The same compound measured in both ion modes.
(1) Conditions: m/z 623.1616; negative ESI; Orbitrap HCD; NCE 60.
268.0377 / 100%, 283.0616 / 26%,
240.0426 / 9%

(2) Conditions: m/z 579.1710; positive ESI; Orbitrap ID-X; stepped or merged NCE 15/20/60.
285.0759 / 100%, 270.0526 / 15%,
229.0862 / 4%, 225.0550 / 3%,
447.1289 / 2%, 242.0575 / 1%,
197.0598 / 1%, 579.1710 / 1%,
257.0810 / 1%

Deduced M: 578.1634 from 623.1616 as [M+HCOO]-; 578.1637 from 579.1710 as [M+H]+.
Formula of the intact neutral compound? C27H30O14
MS2 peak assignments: from the [M+H]+ precursor, 285.0759 C16H13O5+; 270.0526 C15H10O5+; 225.0550 C14H9O3+
What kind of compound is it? Phenylpropanoids and polyketides / Isoflavonoids
In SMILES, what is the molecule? O=c1c(-c2ccc(O)cc2)coc2cc(OC3OC(COC4OCC(O)C(O)C4O)C(O)C(O)C3O)c(OC)cc12
Name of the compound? 6''-O-xylosyl-glycitin
